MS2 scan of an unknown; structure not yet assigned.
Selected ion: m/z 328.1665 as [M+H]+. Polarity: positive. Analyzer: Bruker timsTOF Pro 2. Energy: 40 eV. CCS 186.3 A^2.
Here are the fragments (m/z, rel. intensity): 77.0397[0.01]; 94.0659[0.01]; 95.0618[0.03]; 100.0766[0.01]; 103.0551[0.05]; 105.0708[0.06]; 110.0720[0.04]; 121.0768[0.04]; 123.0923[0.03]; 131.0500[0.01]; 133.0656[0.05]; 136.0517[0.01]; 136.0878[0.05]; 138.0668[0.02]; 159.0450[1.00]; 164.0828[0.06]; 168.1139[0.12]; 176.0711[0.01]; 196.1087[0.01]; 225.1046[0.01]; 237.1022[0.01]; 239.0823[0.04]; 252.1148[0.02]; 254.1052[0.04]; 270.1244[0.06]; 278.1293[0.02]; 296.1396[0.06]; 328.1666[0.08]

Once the [M+H]+ adduct is accounted for, M = 328.1665 - 1.0073 = 327.1592 Da.
The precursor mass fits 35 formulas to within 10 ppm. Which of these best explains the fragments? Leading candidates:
C11H21N9OS +0.8 ppm, 96%
C18H21N3O3 +2.8 ppm, 99%
C12H22N7O2P +6.0 ppm, 100%
C11H18FN9O2 +7.6 ppm, 99%
Parsimony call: C18H21N3O3 (+2.8 ppm, RDBE 10) beats C12H22N7O2P, which covers the fragments equally but needs more heteroatom kinds.
Can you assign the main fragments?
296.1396 C17H18N3O2+, loss of methanol (CH4O)
270.1244 C15H16N3O2+, loss of C3H6O
168.1139 C8H14N3O+, loss of C10H8O2
164.0828 C8H10N3O+, loss of C10H12O2
159.0450 C10H7O2+, loss of C8H15N3O
Suggested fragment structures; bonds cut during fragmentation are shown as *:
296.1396 *CCn1nc(C)c(NC(=O)c2oc3ccccc3c2C)c1C
270.1244 *n1nc(C)c(NC(=O)c2oc3ccccc3c2C)c1C
168.1139 *Nc1c(C)nn(CCOC)c1C
164.0828 *CCn1nc(C)c(NC(*)=O)c1C
The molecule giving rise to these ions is COCCn1nc(C)c(NC(=O)c2oc3ccccc3c2C)c1C (C18H21N3O3).
